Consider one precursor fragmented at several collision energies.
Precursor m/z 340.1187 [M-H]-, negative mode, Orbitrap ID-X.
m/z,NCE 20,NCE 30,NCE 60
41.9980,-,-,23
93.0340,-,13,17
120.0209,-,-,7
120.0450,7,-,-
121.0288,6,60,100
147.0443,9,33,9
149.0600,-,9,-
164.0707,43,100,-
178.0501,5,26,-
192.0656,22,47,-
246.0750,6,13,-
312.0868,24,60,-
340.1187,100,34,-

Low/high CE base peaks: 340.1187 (C19H18NO5-) / 121.0288 (C7H5O2-).
Q: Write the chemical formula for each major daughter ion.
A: 312.0868 C17H14NO5-, 246.0750 C13H12NO4-, 192.0656 C10H10NO3-, 178.0501 C9H8NO3-, 164.0707 C9H10NO2-, 147.0443 C9H7O2-, 121.0288 C7H5O2-, 93.0340 C6H5O-
Q: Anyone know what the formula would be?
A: C19H19NO5
Q: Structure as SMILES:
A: COC(=O)c1ccc(C(=O)NCC2(O)CCOc3ccccc32)cc1
